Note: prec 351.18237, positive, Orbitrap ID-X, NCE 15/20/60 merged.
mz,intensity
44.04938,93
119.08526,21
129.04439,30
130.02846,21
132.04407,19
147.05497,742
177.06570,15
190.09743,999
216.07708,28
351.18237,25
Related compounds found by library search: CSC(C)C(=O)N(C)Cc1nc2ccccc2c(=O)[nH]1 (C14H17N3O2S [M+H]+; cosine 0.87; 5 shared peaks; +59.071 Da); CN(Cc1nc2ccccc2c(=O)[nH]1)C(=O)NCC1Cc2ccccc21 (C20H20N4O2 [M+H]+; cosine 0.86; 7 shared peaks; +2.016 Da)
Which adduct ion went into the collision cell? [M+H]+
Suggest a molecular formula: C20H22N4O2
Write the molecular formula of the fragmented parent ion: C20H23N4O2+
Predicted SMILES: Cc1cccc(CCNC(=O)N(C)Cc2nc3ccccc3c(=O)[nH]2)c1
